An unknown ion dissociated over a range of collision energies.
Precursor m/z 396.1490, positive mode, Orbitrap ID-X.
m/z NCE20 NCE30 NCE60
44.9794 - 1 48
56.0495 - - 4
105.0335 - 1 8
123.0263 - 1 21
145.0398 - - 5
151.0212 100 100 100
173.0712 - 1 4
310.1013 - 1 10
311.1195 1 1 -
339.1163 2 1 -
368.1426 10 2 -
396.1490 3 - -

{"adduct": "[M+H]+", "fragments": "151.0212 C8H7OS+; 123.0263 C7H7S+; 44.9794 CHS+", "formula": "C20H21N5O2S", "smiles": "CSc1ccccc1C(=O)N1CCN(c2ccc3nnn(C)c(=O)c3c2)CC1", "name": "3-methyl-6-{4-[2-(methylsulfanyl)benzoyl]piperazin-1-yl}-3,4-dihydro-1,2,3-benzotriazin-4-one"}
